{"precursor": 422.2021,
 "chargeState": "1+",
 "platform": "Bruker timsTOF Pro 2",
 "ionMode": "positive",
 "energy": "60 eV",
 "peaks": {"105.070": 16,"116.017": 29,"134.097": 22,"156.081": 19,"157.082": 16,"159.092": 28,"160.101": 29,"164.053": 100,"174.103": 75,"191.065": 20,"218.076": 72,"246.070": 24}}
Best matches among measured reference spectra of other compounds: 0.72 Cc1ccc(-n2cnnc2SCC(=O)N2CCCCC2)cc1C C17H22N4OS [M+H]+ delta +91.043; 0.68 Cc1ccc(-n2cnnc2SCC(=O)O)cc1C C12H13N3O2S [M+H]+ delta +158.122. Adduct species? [M+H]+. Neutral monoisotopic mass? 421.1936. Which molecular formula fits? C23H27N5OS. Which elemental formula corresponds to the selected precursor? C23H28N5OS+. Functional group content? amide; tertiary amine; thioether; benzene ring; piperazine. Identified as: 2-{[4-(3,4-dimethylphenyl)-4H-1,2,4-triazol-3-yl]sulfanyl}-1-(4-methyl-2-phenylpiperazin-1-yl)ethan-1-one. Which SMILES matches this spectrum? C(=O)(CSc1nncn1-c1ccc(C)c(C)c1)N1CCN(C)CC1c1ccccc1.
